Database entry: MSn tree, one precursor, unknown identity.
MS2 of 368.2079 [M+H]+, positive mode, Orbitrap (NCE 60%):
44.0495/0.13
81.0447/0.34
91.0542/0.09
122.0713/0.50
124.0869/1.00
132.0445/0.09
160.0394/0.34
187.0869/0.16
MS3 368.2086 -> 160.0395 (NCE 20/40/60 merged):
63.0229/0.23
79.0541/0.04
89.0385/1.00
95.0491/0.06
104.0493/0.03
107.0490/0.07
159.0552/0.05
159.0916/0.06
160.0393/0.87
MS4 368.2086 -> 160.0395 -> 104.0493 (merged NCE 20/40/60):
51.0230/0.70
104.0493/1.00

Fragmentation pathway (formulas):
C20H26N5O2+ -(C11H20N4)-> C9H6NO2+ -(C2O2)-> C7H6N+
Top-ranked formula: C20H25N5O2. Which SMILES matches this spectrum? O=C(NCc1ccc(C(=O)N2CCCCC2)cc1)N1CCn2cncc2C1.
